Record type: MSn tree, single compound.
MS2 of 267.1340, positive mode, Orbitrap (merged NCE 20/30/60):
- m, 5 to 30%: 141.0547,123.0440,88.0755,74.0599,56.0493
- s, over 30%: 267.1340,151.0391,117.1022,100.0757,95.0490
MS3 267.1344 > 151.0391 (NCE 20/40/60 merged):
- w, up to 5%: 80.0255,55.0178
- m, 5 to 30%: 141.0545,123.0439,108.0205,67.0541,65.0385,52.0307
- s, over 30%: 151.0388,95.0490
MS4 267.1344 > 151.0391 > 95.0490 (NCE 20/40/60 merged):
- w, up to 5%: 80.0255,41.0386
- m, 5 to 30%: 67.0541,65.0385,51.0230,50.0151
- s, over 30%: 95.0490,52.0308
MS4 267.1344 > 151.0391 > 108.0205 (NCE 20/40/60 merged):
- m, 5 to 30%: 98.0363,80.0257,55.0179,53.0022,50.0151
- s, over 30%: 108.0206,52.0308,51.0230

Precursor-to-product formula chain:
C13H19N2O4+ -(C5H12N2O)-> C8H7O3+ -(C2O2)-> C6H7O+
C13H19N2O4+ -(C5H12N2O)-> C8H7O3+ -(C2H3O)-> C6H4O2+
ADDUCT	[M+H]+
FORMULA	C13H18N2O4
SMILES	COc1ccc(O)c(C(=O)NCC2CNCCO2)c1
